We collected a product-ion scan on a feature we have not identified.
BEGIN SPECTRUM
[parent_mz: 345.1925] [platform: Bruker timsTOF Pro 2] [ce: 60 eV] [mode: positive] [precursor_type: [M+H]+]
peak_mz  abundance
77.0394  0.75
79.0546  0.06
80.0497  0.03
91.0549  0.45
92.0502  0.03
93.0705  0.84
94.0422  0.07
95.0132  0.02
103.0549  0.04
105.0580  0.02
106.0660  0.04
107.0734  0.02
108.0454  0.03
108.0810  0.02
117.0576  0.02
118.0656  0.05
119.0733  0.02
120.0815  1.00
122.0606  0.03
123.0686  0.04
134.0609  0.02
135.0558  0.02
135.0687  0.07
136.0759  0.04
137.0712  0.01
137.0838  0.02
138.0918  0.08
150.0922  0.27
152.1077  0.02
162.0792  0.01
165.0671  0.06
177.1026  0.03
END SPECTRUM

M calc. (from [M+H]+): 345.1925 - 1.0073 = 344.1852 Da
Elemental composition C18H24N4O3 (+1.1 ppm, RDBE 9), picked from 43 formulas within 10 ppm.
Fragment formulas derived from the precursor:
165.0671 C8H9N2O2+, loss of C10H16N2O
150.0922 C9H12NO+, loss of C9H13N3O2
138.0918 C8H12NO+, loss of C10H13N3O2
120.0815 C8H10N+, loss of C10H15N3O3
91.0549 C7H7+, loss of C11H18N4O3
79.0546 C6H7+, loss of C12H18N4O3
77.0394 C6H5+, loss of C12H20N4O3
Fragment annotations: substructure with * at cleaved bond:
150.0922 *Cc1ncc(C)c(OC)c1C
138.0918 *c1ncc(C)c(OC)c1C
120.0815 *Cc1ncc(C)c(*)c1C
What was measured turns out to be COc1c(C)cnc(CN2CC3COCC3(c3nnc(C)o3)C2)c1C, i.e. C18H24N4O3.
